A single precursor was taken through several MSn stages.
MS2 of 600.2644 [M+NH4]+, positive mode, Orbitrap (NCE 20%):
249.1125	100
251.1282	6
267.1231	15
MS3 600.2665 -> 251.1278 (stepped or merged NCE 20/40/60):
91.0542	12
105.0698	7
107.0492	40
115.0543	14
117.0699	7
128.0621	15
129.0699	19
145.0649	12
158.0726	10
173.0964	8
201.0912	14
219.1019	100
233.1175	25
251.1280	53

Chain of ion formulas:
C28H42NO13+ -(C14H23NO9)-> C14H19O4+
Question: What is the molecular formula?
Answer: C28H38O13
Question: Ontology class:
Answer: Lignans, neolignans and related compounds > Lignan glycosides
Question: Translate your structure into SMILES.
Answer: COc1cc(C2c3c(cc(OC)c(O)c3OC)CC(COC3OC(CO)C(O)C(O)C3O)C2CO)cc(OC)c1O
